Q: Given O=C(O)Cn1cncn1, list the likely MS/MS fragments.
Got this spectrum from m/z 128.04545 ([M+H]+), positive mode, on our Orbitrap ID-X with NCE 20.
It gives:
70.03963 51 C2H4N3+
73.03931 3
128.04506 100 C4H6N3O2+
